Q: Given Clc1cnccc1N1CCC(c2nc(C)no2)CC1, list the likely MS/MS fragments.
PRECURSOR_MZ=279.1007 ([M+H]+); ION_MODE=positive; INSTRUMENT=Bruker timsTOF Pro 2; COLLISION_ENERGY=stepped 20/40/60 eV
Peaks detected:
strong (>30%): 279.1015
medium (5-30%): 83.0242 113.0033 114.0109 127.0190 141.0222 195.0688 223.0650
weak (<5%): 78.0341 159.0921 187.0877 222.0795
Collision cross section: 163.8
